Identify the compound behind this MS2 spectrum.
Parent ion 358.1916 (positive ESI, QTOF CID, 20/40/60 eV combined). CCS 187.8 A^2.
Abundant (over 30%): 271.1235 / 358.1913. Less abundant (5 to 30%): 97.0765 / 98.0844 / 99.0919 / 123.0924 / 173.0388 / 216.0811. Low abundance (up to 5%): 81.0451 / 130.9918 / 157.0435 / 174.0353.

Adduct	[M+H]+
Neutral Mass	357.1835
Precursor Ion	C15H28N5O3S+
Fragments	271.1235 C11H19N4O2S+, 216.0811 C8H14N3O2S+, 157.0435 C6H9N2OS+, 130.9918 C3H3N2O2S+, 123.0924 C7H11N2+, 99.0919 C5H11N2+, 98.0844 C5H10N2+, 97.0765 C5H9N2+
Formula	C15H27N5O3S
Rdbe	5
Groups	amide; tertiary amine; sulfonamide; piperazine; imidazole
Smiles	O=S(=O)(c1cn(C(C)C)cn1)N1CCN(CC(=O)NC(C)C)CC1
